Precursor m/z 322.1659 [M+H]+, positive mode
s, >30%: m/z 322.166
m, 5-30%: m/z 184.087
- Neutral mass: 321.1590
- State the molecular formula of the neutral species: C18H19N5O
- Report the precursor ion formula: C18H20N5O+
- Peak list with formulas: 184.087 C11H10N3+
- Product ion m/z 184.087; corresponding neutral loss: C7H10N2O
- Molecular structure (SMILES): COC1(c2ccnn2C)CN(c2ccnc(-c3ccccc3)n2)C1
- Instrument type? Orbitrap ID-X
- Energy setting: NCE 20
